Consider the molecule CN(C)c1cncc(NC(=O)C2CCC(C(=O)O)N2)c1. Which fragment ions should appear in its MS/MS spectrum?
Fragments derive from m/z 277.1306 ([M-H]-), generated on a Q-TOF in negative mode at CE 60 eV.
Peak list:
+++ (>30%): 120.056 [C6H6N3-],121.064,136.088 [C7H10N3-],174.067 [C9H8N3O-]
++ (5-30%): 93.045 [C5H5N2-],119.024 [C6H3N2O-],145.040 [C8H5N2O-],148.051 [C7H6N3O-]
+ (<5%): 106.053,159.042,160.052 [C8H6N3O-],190.097 [C10H12N3O-]
